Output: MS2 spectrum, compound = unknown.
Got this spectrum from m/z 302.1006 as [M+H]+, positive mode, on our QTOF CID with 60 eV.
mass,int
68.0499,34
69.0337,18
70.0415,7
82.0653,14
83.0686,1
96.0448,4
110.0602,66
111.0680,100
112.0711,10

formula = C14H14F3NO3
smiles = Cc1nc(COc2ccc(OCC(F)(F)F)cc2)oc1C
